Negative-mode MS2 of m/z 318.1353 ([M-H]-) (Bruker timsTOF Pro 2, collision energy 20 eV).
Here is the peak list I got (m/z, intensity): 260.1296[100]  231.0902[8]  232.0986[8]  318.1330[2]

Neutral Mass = 319.1420
Precursor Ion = C17H20NO5-
Fragments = 260.1296 C15H18NO3-, 232.0986 C13H14NO3-, 231.0902 C13H13NO3-
Formula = C17H21NO5
Rdbe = 8
Groups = carboxylic acid; amide; benzene ring
Smiles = CCOc1cc(C(=O)NC2CC=CCC2)ccc1OCC(=O)O
Name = 2-{4-[(cyclohex-3-en-1-yl)carbamoyl]-2-ethoxyphenoxy}acetic acid
